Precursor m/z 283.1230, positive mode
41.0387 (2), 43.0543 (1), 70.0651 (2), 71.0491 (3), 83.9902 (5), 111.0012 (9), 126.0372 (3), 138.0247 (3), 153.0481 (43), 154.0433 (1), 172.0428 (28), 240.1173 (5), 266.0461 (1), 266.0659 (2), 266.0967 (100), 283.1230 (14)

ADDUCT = [M+H]+
FORMULA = C12H18N4O2S
FRAGMENTS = 266.0967 C12H16N3O2S+; 153.0481 C7H9N2S+; 111.0012 C4H3N2S+
DIAGNOSTIC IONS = 70.0651 = pyrrolinium (proline/pyrrolidine immonium)
SMILES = CC(C)c1nc(C(=O)NC2CCN(C(N)=O)C2)cs1
INSTRUMENT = Orbitrap ID-X
COLLISION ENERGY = NCE 15/20/60 merged
